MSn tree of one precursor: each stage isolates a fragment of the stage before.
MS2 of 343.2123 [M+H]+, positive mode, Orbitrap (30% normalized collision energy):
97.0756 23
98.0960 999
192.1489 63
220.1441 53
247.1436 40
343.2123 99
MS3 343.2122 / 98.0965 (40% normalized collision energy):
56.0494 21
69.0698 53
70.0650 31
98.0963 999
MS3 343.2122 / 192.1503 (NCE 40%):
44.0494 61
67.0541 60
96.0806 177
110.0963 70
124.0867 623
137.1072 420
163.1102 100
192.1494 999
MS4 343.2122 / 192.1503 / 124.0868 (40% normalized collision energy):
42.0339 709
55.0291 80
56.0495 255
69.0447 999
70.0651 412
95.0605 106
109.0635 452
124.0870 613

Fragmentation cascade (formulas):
C19H27N4O2+, minus C13H15N3O2 gives C6H12N+
C19H27N4O2+, minus C8H9NO2 gives C11H18N3+
formula: C19H26N4O2
smiles: n1ccn(CC2CCN(C(=O)Nc3ccccc3OC)CC2)c1CC
